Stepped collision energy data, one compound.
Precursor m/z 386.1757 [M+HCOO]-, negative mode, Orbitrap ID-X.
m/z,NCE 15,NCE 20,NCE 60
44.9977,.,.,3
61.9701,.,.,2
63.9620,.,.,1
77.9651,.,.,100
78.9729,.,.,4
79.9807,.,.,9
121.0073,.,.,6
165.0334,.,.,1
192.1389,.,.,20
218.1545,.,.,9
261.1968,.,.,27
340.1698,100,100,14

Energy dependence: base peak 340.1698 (C16H26N3O3S-) at low CE -> 77.9651 (NO2S-) at high CE.
Q: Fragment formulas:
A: 340.1698 C16H26N3O3S-; 261.1968 C16H25N2O-; 192.1389 C12H18NO-; 77.9651 NO2S-
Q: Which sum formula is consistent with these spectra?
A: C16H27N3O3S
Q: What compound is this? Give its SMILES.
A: CC12CC3CC(C1)CC(C(=O)N1CCN(S(N)(=O)=O)CC1)(C3)C2
Q: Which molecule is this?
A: 4-(3-methyladamantane-1-carbonyl)piperazine-1-sulfonamide
